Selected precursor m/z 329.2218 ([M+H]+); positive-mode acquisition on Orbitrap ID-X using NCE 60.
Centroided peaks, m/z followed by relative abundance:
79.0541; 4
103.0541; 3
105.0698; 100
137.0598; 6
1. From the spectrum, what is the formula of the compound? C20H28N2O2
2. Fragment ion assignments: 137.0598 C8H9O2+, 105.0698 C8H9+, 79.0541 C6H7+
3. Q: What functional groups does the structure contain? methoxy, secondary amine, tertiary amine, benzene ring
4. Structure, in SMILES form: COc1cc(CNCCN(C)C)ccc1OCCc1ccccc1
